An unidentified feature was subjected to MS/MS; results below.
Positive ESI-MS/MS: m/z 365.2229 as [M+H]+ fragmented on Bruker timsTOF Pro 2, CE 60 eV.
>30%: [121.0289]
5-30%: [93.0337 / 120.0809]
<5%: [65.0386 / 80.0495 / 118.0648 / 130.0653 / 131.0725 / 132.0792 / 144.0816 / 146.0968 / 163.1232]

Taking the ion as [M+H]+, the neutral mass is 365.2229 - 1.0073 = 364.2156 Da.
At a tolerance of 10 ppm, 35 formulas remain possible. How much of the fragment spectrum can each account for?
C23H28N2O2 +1.5 ppm, 96%
C20H29FN2O3 -1.6 ppm, 96%
C21H33O3P -3.0 ppm, 85%
C20H32N2O2S -7.8 ppm, 96%
Fragment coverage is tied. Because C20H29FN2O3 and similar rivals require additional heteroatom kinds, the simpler C23H28N2O2 is chosen (+1.5 ppm; RDBE 11).
Interpretation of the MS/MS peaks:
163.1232 C10H15N2+, loss of C13H14O2
121.0289 C7H5O2+, loss of C16H24N2
120.0809 C8H10N+, loss of C15H19NO2
93.0337 C6H5O+, loss of C17H24N2O
65.0386 C5H5+, loss of C18H24N2O2
Each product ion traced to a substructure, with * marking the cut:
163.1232 *N1CCC(c2ccncc2)CC1
121.0289 *Oc1ccc(C(*)=O)cc1
93.0337 *Oc1ccc(*)cc1
Confirmed: O=C(c1ccc(OC2CCCCC2)cc1)N1CCC(c2ccncc2)CC1 (C23H28N2O2).
Similar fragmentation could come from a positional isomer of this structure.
